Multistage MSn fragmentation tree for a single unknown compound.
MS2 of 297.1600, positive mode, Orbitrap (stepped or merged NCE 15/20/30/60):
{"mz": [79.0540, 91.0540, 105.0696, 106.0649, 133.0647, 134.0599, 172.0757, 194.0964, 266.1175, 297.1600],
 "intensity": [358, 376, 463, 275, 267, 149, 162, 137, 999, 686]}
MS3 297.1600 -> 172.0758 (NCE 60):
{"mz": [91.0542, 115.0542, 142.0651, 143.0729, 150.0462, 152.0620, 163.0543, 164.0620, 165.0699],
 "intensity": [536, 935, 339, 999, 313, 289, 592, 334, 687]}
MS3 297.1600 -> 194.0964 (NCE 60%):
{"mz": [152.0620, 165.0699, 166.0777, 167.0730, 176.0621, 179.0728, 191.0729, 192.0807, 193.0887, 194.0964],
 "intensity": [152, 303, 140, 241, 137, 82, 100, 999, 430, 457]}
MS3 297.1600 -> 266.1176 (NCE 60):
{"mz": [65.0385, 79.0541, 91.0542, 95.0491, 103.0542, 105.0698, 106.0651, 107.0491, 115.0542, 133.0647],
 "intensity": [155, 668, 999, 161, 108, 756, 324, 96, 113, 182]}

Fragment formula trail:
C18H21N2O2+ -(C7H11NO)-> C11H10NO+
C18H21N2O2+ -(C4H9NO2)-> C14H12N+
C18H21N2O2+ -(CH5N)-> C17H16NO2+
1. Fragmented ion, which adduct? [M+H]+
2. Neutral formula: C18H20N2O2
3. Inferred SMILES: CNCc1cccc(NC(=O)C2COc3ccccc3C2)c1
